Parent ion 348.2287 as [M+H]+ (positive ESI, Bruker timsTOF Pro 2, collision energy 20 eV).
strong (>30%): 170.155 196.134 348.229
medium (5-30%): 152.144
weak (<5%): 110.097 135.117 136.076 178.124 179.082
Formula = C19H29N3O3
Fragments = 196.134 C11H18NO2+; 170.155 C10H20NO+; 152.144 C10H18N+
Smiles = COc1ncccc1CCNC(=O)N1CCC(C2CCCCO2)CC1
